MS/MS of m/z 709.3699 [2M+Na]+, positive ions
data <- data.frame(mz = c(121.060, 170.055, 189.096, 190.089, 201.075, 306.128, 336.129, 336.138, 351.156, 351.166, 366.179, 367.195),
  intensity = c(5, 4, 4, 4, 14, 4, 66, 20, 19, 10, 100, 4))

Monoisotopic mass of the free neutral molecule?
343.1896
Which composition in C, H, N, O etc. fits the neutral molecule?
C19H25N3O3
Main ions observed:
366.179 C19H25N3NaO3+
Structure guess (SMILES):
COc1c(C2CCCN2C(=O)C(OC)c2ccccc2)c(C)nn1C
Instrument:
Bruker timsTOF Pro 2
Energy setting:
60 eV
Collision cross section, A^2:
269.5
